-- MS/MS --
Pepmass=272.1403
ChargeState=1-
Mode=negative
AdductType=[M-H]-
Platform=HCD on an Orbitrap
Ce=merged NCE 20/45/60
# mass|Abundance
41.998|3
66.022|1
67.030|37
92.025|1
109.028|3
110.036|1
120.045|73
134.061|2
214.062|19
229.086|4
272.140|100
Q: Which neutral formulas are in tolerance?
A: C15H19N3O2 (-0.6 ppm), C10H20ClN7 (+2.6 ppm), C10H22F3N3S (-3.9 ppm); 8 CHNOPSFCl formulas within 5 ppm
Q: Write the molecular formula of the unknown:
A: C15H19N3O2
Q: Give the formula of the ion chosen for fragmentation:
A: C15H18N3O2-
Q: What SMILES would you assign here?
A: CC(C)Oc1ccc(C(C)NC(=O)c2cn[nH]c2)cc1
